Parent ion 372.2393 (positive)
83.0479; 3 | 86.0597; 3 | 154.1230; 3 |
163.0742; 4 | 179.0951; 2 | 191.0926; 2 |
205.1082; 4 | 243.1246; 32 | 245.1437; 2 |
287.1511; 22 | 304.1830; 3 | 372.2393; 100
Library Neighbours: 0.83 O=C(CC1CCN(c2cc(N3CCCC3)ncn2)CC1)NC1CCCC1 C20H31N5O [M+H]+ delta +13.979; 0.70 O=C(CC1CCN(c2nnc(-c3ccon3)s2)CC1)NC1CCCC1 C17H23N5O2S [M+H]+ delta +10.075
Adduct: [M+H]+
Neutral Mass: 371.2321
Formula: C20H29N5O2
Fragments: 287.1511 C15H19N4O2+, 205.1082 C10H13N4O+, 86.0597 C4H8NO+
Groups: amide; tertiary amine
Smiles: CCn1c(C)cc(C(=O)N2CCCN(Cc3noc(C4CC4)n3)CC2)c1C
Instrument: Bruker timsTOF Pro 2
Collision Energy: stepped 20/40/60 eV
Ccs: 201.8
